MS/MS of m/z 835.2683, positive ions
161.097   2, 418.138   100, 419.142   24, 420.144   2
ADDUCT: [2M+H]+
NEUTRAL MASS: 417.1300
FORMULA: C21H18F3N3O3
FRAGMENTS: 418.138 C21H19F3N3O3+
SMILES: COc1ccccc1C1(CNC(=O)c2cccc(-c3noc(C(F)(F)F)n3)c2)CC1
INSTRUMENT: Bruker timsTOF Pro 2
COLLISION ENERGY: 20 eV
CCS: 264.9
